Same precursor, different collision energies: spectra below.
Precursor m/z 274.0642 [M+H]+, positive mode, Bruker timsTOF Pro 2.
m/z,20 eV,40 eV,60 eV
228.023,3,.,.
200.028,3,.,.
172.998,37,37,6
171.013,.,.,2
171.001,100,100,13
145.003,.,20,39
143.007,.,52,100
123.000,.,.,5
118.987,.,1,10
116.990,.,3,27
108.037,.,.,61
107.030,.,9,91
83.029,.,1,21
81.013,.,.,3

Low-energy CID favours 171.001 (C8H5ClFO+), whereas high-energy CID favours 143.007 (C7H5ClF+).
Anyone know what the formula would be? C12H13ClFNO3. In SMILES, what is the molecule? CCOC(=O)CNC(=O)c1cc(C)c(F)cc1Cl.
